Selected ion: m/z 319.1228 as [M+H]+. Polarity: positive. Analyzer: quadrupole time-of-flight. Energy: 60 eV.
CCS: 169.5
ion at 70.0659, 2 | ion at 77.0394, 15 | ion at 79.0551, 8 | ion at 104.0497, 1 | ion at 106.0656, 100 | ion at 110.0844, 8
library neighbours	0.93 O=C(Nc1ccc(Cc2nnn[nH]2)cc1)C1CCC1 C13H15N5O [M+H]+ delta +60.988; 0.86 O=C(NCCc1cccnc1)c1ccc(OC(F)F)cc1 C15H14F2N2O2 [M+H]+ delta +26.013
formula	C15H18N4O2S
precursor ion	C15H19N4O2S+
diagnostic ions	77.0394 = phenyl
smiles	CC(C)c1nc(S(=O)(=O)N(CCC#N)c2ccccc2)c[nH]1
